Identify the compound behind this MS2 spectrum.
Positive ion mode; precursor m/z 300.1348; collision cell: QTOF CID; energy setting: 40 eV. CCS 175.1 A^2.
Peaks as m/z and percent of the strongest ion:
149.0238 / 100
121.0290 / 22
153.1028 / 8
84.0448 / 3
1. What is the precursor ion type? [M+H]+
2. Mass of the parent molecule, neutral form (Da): 299.1270
3. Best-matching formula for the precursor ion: C16H18N3O3+
4. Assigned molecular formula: C16H17N3O3
5. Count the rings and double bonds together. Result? 10
6. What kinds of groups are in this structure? amide; benzene ring; pyrimidine
7. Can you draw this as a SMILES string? c12ccc(C(=O)Nc3cc(C)nc(C(C)C)n3)cc1OCO2
8. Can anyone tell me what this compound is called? N-[6-methyl-2-(propan-2-yl)pyrimidin-4-yl]-1,3-dioxaindane-5-carboxamide
